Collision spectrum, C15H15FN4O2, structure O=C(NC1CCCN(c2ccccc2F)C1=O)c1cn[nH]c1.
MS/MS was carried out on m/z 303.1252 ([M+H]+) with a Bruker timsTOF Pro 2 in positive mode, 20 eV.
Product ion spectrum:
**intense [>30%]** 209.1091 [C11H14FN2O+]
**moderate [5-30%]** 303.1260 [C15H16FN4O2+], 285.1153 [C15H14FN4O+], 164.0879 [C10H11FN+], 95.0251
**faint [<5%]** 192.0828 [C11H11FNO+], 191.0988 [C11H12FN2+]
Ion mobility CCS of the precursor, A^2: 169.1
